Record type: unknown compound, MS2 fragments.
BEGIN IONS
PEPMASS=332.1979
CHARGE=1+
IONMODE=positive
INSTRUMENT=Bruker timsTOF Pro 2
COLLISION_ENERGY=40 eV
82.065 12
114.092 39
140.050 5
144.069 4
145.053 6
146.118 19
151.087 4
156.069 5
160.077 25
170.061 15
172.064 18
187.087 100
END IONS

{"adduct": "[M+H]+", "formula": "C18H25N3O3", "smiles": "COCC1CC(OC)CN1Cc1c[nH]nc1-c1ccc(OC)cc1"}
